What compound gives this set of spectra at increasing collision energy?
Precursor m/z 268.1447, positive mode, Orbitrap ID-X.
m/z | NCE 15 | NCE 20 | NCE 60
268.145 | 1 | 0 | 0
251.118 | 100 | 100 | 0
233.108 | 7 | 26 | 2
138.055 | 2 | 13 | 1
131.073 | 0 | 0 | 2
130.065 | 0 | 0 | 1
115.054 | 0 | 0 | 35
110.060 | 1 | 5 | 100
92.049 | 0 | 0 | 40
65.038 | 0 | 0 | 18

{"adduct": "[M+H]+", "fragments": "251.118 C16H15N2O+, 233.108 C16H13N2+, 115.054 C9H7+, 92.049 C6H6N+", "formula": "C16H17N3O", "smiles": "Cc1cccc(C(=O)NC2Cc3ccccc3C2N)n1", "name": "N-[(1R,2R)-1-amino-2,3-dihydro-1H-inden-2-yl]-6-methylpyridine-2-carboxamide"}
